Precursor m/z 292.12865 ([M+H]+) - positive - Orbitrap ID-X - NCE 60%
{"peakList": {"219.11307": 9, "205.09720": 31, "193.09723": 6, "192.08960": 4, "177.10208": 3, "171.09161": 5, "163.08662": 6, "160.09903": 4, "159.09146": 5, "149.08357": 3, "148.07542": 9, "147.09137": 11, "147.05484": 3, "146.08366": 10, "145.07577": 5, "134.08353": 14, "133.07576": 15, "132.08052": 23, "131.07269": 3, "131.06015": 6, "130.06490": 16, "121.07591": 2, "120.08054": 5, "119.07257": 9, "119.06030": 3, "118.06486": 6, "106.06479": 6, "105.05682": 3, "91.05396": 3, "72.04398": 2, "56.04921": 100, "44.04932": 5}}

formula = C14H17N3O4
smiles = O1CCN(c2ccc(N3CC(CN)OC3=O)cc2)C(=O)C1
